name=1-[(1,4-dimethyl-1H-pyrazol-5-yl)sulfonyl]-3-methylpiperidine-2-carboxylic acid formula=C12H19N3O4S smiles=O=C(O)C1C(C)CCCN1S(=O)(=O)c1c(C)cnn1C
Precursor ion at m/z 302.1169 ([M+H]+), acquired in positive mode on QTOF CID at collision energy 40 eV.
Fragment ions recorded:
+ below 5%: 81.0455 [C4H5N2+]
++ 5-30%: 256.1119 [C11H18N3O2S+],178.0539 [C6H12NO3S+],97.0894 [C6H11N+],96.0815 [C6H10N+],96.0685 [C5H8N2+],95.0611 [C5H7N2+],83.0609 [C4H7N2+],82.0661 [C5H8N+],69.0705 [C5H9+]
+++ above 30% of base peak: 159.0227 [C5H7N2O2S+],111.0558,98.0970 [C6H12N+],97.0768 [C5H9N2+]
